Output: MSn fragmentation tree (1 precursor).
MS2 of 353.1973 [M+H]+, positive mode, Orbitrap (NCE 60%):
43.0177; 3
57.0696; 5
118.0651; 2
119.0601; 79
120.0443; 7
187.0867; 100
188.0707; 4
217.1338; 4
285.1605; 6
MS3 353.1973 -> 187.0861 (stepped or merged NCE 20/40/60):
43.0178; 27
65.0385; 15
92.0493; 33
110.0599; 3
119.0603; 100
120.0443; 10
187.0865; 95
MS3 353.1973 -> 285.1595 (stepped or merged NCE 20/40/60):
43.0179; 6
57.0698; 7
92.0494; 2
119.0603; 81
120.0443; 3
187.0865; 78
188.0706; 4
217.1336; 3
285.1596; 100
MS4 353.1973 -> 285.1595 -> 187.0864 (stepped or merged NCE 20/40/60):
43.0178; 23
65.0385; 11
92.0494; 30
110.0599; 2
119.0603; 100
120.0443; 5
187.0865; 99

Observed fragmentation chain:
C20H25N4O2+ -(C9H14N2O)-> C11H11N2O+
C20H25N4O2+ -(C3H4N2)-> C17H21N2O2+ -(C6H10O)-> C11H11N2O+
Question: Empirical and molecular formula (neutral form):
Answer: C20H24N4O2
Question: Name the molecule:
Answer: 3,3-DIMETHYL-N-(4-{5-METHYL-4-[(1H-PYRAZOL-1-YL)METHYL]-1,3-OXAZOL-2-YL}PHENYL)BUTANAMIDE
Question: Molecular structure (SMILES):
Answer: c1(Cn2cccn2)nc(-c2ccc(NC(=O)CC(C)(C)C)cc2)oc1C
